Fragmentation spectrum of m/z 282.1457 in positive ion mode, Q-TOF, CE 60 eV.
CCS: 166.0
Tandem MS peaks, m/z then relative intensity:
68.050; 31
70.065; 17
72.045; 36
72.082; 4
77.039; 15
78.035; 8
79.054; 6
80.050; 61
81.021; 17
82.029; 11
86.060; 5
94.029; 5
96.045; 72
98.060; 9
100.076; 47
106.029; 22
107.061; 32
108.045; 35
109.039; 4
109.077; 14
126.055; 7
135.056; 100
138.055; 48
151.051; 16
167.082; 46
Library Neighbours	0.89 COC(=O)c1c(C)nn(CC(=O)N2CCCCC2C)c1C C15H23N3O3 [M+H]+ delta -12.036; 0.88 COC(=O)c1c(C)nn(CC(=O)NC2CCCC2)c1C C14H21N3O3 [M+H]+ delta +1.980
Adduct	[M+H]+
Formula	C13H19N3O4
Diagnostic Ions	100.076 = methylene-morpholinium
Name	methyl 3,5-dimethyl-1-[2-(morpholin-4-yl)-2-oxoethyl]-1H-pyrazole-4-carboxylate
Smiles	COC(=O)c1c(C)nn(CC(=O)N2CCOCC2)c1C
